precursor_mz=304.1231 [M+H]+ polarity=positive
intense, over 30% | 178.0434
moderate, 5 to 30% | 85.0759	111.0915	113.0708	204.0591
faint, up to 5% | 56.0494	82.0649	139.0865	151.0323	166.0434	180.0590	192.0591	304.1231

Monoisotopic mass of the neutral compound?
303.1154
Provide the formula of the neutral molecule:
C14H17N5OS
Instrument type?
Orbitrap ID-X
Collision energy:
45% (normalized)
